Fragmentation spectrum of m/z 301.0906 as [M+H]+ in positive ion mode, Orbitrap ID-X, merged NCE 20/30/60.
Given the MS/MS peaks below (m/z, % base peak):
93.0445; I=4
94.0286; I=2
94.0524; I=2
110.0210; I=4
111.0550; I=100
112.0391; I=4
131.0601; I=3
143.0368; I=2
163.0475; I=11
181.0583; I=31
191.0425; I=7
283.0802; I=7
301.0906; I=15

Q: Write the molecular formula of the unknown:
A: C12H11F3N4O2
Q: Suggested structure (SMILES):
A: O=C(Cc1ccn(CC(F)(F)F)n1)Nc1ncccc1O
